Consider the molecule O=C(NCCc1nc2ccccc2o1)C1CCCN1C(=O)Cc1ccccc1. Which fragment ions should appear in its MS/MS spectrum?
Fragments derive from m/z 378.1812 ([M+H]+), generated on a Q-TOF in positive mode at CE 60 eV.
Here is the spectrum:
ms2 <- data.frame(productMz = c(70.065, 146.061, 91.054, 134.061, 93.034, 149.033, 65.039),
  i = c(100, 47, 41, 8, 6, 4, 2))
CCS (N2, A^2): 183.2
